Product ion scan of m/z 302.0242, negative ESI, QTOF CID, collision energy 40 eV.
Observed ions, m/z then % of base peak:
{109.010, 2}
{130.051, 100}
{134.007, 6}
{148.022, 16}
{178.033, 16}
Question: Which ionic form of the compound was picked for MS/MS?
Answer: [M-H]-
Question: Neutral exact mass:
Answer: 303.0332
Question: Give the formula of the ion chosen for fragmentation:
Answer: C12H13ClNO4S-
Question: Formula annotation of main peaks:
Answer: 178.033 C9H8NOS-, 148.022 C8H6NS-, 130.051 C5H8NO3-
Question: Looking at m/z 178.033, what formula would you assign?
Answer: C9H8NOS-
Question: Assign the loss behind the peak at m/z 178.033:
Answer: C3H5ClO3
Question: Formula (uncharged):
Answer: C12H14ClNO4S
Question: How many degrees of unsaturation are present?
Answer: 6
Question: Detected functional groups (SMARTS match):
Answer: carboxylic acid; amide; morpholine; thiophene; aryl chloride
Question: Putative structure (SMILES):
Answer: CC(C(=O)N1CCOC(C(=O)O)C1)c1ccc(Cl)s1
Question: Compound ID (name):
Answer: 4-[2-(5-chlorothiophen-2-yl)propanoyl]morpholine-2-carboxylic acid
